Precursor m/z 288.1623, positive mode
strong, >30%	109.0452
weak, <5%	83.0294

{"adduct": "[M+H]+", "neutral_mass": "287.1546", "formula": "C15H18FN5", "fragments": "109.0452 C7H6F+", "smiles": "Fc1ccc(CN(Cc2nnnn2C2CC2)C2CC2)cc1", "instrument": "Bruker timsTOF Pro 2", "collision_energy": "40 eV", "ccs": "165.9"}
